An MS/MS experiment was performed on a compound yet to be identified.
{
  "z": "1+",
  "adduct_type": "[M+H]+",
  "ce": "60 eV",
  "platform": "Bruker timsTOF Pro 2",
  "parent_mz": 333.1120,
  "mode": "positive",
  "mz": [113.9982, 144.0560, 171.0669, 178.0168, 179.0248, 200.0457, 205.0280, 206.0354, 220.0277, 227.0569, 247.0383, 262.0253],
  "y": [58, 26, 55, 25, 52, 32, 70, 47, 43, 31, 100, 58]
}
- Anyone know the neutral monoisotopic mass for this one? 332.1040
- formula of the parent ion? C16H18ClN4O2+
- Formula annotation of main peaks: 262.0253 C11H7ClN4O2+, 247.0383 C11H8ClN4O+, 206.0354 C12H4N3O+, 179.0248 C11H3N2O+, 113.9982 C4H3ClN2+
- Interpret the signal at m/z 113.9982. C4H3ClN2+
- If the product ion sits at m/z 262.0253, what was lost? C5H11
- Empirical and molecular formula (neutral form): C16H17ClN4O2
- How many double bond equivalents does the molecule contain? 10
- Substructures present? lactam, aniline nitrogen, benzene ring, pyrimidine, aryl chloride
- SMILES: CN1C(=O)C(C)(C)COc2ccc(Nc3ncncc3Cl)cc21
